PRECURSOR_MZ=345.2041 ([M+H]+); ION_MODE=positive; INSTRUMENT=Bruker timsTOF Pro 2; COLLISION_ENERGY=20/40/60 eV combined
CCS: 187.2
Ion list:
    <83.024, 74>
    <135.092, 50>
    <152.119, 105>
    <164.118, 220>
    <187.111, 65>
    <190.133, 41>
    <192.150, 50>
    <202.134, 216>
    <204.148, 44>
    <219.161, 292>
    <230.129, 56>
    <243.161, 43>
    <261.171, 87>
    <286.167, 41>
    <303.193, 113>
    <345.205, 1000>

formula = C17H24N6O2
groups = amide; aniline nitrogen; pyrrolidine; pyrimidine
smiles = CCc1cc(CC)nc(N2CCC(NC(C)=O)(c3nc(C)no3)C2)n1
